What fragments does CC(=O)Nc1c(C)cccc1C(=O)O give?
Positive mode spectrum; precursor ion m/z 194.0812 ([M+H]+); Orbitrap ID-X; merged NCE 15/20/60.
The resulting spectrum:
<productMz>134.060 79.054 106.065 176.070 95.049 152.070 43.018 77.038</productMz>
<intensity>999 342 285 236 133 100 88 26</intensity>
<annotation>"C8H8NO+" "C6H7+" "C7H8N+" "C10H10NO2+" "C6H7O+" "C8H10NO2+" "C2H3O+" "C6H5+"</annotation>
